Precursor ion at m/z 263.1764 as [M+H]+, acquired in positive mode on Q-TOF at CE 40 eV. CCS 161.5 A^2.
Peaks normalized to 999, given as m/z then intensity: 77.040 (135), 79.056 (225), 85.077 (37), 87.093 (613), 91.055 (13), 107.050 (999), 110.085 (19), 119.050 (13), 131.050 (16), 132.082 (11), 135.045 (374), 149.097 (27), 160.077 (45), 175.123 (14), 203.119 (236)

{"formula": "C15H22N2O2", "smiles": "CC(C)Oc1ccccc1CC(=O)N1CCNCC1"}
